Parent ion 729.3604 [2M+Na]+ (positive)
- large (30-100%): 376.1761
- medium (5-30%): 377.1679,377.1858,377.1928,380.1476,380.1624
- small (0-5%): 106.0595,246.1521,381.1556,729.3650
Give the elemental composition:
C19H23N5O2
Top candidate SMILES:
C1CC1c1n[nH]c(C2CN(C(=O)c3coc(C4CC4)n3)CC2C2CC2)n1
MS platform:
Bruker timsTOF Pro 2
CE:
20/40/60 eV combined
Collision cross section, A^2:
286.4
